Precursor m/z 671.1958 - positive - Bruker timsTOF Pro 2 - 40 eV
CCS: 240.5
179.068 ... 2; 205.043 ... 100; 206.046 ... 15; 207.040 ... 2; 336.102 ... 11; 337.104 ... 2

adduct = [2M+H]+
formula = C15H17N3O4S
fragments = 205.043 C10H9N2OS+
smiles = C(=O)(O)C1COCCN1C(=O)c1cc(C)n(-c2nccs2)c1C
